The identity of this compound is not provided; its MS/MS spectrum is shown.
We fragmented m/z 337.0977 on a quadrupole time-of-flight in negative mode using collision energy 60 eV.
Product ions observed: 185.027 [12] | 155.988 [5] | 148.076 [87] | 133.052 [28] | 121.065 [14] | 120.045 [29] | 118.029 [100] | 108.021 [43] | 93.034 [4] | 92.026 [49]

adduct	[M-H]-
precursor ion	C14H17N4O4S-
fragments	185.027 C8H9O3S-; 133.052 C6H5N4-; 121.065 C8H9O-; 108.021 C4H2N3O-; 92.026 C4H2N3-
formula	C14H18N4O4S
smiles	CCOc1ccc(S(=O)(=O)Nc2cn(CC)nc2C(N)=O)cc1
